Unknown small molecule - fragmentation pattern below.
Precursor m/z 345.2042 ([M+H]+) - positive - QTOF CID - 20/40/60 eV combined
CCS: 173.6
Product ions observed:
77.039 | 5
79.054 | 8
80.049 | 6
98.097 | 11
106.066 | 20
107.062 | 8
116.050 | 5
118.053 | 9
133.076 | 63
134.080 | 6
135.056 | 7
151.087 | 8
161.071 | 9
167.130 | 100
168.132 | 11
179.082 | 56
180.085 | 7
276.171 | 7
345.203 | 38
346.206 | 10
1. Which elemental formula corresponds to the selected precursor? C17H25N6O2+
2. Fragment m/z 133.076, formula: C8H9N2+
3. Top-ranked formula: C17H24N6O2
4. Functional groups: amide, piperidine, pyrazole
5. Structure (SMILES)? O=C(c1c[nH]nc1C1CCOCC1)N1CCCC(Cn2ccnn2)C1
6. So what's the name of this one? 1-[3-(oxan-4-yl)-1H-pyrazole-4-carbonyl]-3-[(1H-1,2,3-triazol-1-yl)methyl]piperidine
